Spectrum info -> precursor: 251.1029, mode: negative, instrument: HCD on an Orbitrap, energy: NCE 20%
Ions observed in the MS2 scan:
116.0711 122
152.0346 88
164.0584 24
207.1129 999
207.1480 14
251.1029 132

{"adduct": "[M-H]-", "neutral_mass": "252.1110", "fragments": "207.1129 C11H15N2O2-, 116.0711 C5H10NO2-", "formula": "C12H16N2O4", "groups": "carboxylic acid, amide, pyridine", "smiles": "CCCN(CC(=O)O)C(=O)c1ccc(C)[nH]c1=O"}
